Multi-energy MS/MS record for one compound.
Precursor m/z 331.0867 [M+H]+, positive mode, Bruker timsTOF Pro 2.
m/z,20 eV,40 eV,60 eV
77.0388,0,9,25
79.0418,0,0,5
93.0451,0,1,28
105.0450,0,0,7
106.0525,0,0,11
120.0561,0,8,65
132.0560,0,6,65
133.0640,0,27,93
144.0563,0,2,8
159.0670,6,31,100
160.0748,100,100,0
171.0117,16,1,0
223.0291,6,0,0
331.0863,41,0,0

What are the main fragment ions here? 171.0117 C7H7O3S+; 159.0670 C8H7N4+; 93.0451 C5H5N2+; 77.0388 C6H5+
Deduce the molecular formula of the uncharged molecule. C15H14N4O3S
Annotation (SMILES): COc1ccccc1S(=O)(=O)Nc1cccnc1-n1cccn1
What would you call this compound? 2-methoxy-N-[2-(1H-pyrazol-1-yl)pyridin-3-yl]benzene-1-sulfonamide
